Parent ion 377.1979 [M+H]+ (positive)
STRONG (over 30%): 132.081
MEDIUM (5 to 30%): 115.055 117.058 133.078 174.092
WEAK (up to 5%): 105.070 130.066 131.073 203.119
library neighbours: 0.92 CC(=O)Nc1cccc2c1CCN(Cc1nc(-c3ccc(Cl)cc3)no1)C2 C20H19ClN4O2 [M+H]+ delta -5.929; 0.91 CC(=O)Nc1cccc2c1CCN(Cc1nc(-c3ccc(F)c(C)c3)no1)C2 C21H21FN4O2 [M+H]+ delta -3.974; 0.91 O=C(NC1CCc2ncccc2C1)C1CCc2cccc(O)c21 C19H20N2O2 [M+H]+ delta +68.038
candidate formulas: C22H24N4O2 (+1.9 ppm), C21H29ClN2O2 (-3.0 ppm), C15H29N4O5P (+8.2 ppm); 70 CHNOPSFCl formulas within 10 ppm
formula: C22H24N4O2
precursor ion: C22H25N4O2+
fragments: 174.092 C11H12NO+; 133.078 C8H9N2+; 132.081 C9H10N+; 117.058 C8H7N+; 115.055 C9H7+
groups: amide, tertiary amine, benzene ring
smiles: CCc1ccc(-c2noc(CN3CCc4c(cccc4NC(C)=O)C3)n2)cc1
instrument: Bruker timsTOF Pro 2
collision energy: 60 eV
ccs: 201.2
